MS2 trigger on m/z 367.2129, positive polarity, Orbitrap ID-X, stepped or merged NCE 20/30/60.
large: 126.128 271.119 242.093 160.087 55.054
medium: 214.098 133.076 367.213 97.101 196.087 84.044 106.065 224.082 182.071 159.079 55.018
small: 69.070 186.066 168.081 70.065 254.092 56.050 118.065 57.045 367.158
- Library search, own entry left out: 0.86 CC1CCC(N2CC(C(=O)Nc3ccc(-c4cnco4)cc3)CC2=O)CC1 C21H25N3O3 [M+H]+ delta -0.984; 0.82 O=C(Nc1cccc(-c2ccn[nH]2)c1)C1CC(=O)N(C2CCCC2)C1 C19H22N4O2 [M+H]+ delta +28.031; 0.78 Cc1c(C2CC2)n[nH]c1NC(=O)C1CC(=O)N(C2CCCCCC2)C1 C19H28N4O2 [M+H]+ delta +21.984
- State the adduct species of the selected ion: [M+H]+
- Possible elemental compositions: C21H26N4O2 (+0.1 ppm), C16H26F4N4O (+3.7 ppm), C20H30O6 (+3.8 ppm), C20H31ClN2O2 (-4.9 ppm); 22 CHNOPSFCl formulas within 5 ppm
- Anyone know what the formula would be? C21H26N4O2
- Identify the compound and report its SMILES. CC1CCC(N2CC(C(=O)Nc3cn[nH]c3-c3ccccc3)CC2=O)CC1
